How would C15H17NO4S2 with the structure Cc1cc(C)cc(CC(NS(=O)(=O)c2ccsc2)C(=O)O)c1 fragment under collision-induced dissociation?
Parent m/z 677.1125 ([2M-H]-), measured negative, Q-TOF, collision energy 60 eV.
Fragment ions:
82.9968 [154]  146.0975 [24]  146.9574 [999]  161.9688 [346]  231.0848 [22]  338.0542 [175]
